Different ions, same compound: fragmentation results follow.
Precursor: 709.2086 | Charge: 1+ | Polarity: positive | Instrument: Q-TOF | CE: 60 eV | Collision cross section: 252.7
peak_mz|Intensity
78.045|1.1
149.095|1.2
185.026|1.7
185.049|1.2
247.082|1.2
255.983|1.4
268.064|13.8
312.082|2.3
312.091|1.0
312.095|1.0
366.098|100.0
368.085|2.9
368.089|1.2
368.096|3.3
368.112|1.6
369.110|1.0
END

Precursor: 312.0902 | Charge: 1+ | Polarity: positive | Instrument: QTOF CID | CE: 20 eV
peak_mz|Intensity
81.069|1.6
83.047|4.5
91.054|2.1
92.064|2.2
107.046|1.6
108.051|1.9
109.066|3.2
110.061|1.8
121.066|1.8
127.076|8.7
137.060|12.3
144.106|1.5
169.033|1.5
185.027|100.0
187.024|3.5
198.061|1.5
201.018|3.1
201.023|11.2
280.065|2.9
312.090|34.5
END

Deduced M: 343.1097 from 709.2086 as [2M+Na]+; 343.1091 from 312.0902 as [M+H-CH3OH]+.
FORMULA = C15H21NO6S
FRAGMENTS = from the [M+H-CH3OH]+ precursor, 201.023 C8H9O4S+; 185.027 C8H9O3S+; 137.060 C8H9O2+; 109.066 C7H9O+
SMILES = COCc1ccc(OC)c(S(=O)(=O)N(C)C2CC(C(=O)O)C2)c1
